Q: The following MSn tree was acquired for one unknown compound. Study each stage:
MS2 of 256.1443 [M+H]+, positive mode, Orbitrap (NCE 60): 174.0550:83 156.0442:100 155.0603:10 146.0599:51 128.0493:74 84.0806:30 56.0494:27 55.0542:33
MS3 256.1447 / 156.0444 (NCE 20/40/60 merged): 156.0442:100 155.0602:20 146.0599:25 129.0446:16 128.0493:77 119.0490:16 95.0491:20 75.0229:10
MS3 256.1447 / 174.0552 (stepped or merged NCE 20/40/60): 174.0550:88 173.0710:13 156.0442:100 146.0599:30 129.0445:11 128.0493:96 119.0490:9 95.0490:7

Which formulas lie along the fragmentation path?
C15H18N3O+, minus C5H12N2 gives C10H6NO+
{"formula": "C15H17N3O", "smiles": "O=C(NC1CCNCC1)c1cccc2cccnc12"}
